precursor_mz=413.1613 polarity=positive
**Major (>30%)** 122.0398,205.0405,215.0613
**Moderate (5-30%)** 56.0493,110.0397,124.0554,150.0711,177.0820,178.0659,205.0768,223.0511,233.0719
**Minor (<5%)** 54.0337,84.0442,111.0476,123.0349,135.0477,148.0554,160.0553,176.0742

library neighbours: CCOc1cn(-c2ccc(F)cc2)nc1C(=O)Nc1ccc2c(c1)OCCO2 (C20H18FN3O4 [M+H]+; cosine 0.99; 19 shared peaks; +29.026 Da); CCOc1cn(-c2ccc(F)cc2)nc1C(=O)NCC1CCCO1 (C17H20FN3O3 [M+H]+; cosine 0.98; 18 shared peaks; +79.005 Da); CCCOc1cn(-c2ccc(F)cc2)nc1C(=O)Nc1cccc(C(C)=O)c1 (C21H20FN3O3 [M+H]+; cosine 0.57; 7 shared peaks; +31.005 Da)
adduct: [M+H]+
candidate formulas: C21H21FN4O4 (-1.6 ppm), C14H21FN10O2S (-3.3 ppm), C18H22F2N4O5 (-4.4 ppm); 83 CHNOPSFCl formulas within 5 ppm
formula: C21H21FN4O4
smiles: CCOc1cn(-c2ccc(F)cc2)nc1C(=O)N1CCN(C(=O)c2ccco2)CC1
instrument: Orbitrap ID-X
collision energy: NCE 60%
